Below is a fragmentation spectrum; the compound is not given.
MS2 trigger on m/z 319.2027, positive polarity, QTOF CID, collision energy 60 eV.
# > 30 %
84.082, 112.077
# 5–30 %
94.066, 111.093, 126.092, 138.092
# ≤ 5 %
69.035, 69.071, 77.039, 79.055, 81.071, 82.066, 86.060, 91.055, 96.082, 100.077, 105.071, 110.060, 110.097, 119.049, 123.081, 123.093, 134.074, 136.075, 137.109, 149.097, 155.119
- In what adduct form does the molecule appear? [M+H]+
- Key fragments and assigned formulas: 138.092 C8H12NO+, 112.077 C6H10NO+, 111.093 C6H11N2+, 94.066 C6H8N+, 84.082 C5H10N+
- Can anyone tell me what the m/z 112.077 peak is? C6H10NO+
- Product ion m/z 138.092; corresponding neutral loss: C10H15NO2
- Which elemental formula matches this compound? C18H26N2O3
- What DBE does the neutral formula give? 7
- Anyone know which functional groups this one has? amide, benzene ring, piperidine
- Compound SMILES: CC(=O)N1CCCC(C(=O)NCCOc2cc(C)cc(C)c2)C1
